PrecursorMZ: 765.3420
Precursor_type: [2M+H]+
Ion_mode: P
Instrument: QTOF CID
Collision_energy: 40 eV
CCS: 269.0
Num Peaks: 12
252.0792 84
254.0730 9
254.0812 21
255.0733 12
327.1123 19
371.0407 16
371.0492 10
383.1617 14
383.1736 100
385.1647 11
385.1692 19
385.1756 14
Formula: C19H27ClN2O4
Precursor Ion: C38H55Cl2N4O8+
Fragments: 383.1736 C19H28ClN2O4+, 252.0792 C13H15ClNO2+
Smiles: CCC(C)N(CC(=O)O)C(=O)c1cc(NC(=O)CC(C)(C)C)ccc1Cl
